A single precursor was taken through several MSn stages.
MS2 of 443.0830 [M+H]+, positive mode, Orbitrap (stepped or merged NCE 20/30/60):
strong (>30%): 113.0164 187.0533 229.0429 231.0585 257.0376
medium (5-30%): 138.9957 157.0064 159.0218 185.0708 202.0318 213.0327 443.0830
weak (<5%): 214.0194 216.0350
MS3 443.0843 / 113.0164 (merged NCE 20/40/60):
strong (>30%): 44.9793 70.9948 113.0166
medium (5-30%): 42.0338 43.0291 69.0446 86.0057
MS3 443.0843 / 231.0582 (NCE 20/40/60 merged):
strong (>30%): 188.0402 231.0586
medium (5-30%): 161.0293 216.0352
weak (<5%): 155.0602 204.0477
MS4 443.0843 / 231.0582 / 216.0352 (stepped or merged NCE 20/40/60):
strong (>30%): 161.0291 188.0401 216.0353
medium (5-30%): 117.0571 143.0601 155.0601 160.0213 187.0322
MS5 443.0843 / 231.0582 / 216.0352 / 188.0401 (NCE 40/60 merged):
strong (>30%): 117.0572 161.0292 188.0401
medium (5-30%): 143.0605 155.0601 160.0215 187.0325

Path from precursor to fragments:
C20H19N4O4S2+, minus C16H14N2O4S gives C4H5N2S+
Anyone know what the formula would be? C20H18N4O4S2. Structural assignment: CCOC(=O)Cc1csc(NC(=O)c2sc3nc4ccc(OC)cc4cc3c2N)n1.
